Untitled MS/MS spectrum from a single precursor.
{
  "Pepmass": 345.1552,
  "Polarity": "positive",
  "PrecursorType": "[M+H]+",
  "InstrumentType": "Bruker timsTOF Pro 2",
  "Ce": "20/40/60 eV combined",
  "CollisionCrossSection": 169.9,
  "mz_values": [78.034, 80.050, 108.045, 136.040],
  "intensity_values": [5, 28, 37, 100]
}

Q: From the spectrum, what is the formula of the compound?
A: C17H20N4O4
Q: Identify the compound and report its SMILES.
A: CC1CN(C(=O)Cn2ccccc2=O)CC(c2nc(C3CC3)no2)O1
